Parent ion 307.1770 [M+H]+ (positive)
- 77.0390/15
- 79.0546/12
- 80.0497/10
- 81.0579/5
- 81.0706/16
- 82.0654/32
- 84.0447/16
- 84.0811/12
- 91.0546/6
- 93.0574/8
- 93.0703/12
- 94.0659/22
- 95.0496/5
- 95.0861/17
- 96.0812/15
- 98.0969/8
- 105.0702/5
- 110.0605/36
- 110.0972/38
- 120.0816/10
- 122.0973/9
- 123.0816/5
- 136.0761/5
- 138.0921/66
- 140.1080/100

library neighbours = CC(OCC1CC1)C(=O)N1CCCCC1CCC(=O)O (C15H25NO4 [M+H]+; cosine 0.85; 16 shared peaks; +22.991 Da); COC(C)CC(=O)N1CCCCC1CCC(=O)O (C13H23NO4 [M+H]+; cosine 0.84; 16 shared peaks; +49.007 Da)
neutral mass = 306.1692
formula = C15H22N4O3
fragments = 140.1080 C8H14NO+, 138.0921 C8H12NO+, 110.0972 C7H12N+, 110.0605 C6H8NO+, 95.0861 C7H11+, 94.0659 C6H8N+, 84.0447 C4H6NO+, 82.0654 C5H8N+
smiles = O=C(O)CCC1CCCCN1C(=O)Cn1cc(C2CC2)nn1
instrument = Bruker timsTOF Pro 2
collision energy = 60 eV
ccs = 174.3
